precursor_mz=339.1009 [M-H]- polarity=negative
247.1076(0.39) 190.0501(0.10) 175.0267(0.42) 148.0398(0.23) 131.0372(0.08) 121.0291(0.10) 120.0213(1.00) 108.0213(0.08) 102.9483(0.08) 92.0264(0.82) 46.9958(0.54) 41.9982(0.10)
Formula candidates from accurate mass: C15H20N2O5S (-3.3 ppm), C11H16F4N6S (-3.4 ppm), C10H19Cl2FN8 (-3.5 ppm), C13H14F2N6O3 (-4.0 ppm), C15H17F5O3 (-4.7 ppm); 42 CHNOPSFCl formulas within 5 ppm. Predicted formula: C15H20N2O5S. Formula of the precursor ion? C15H19N2O5S-. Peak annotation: 247.1076 C13H15N2O3-, 175.0267 C9H5NO3-, 148.0398 C8H6NO2-, 121.0291 C7H5O2-, 120.0213 C7H4O2-, 92.0264 C6H4O-, 46.9958 CH3S-, 41.9982 CNO-. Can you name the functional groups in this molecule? carboxylic acid, amide, methoxy, thioether, benzene ring. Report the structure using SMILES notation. COc1ccc(C(=O)NCC(=O)NC(CCSC)C(=O)O)cc1. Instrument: Orbitrap ID-X, MSn scans merged into one pseudo-MS2. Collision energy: merged NCE 20/30/40/60.
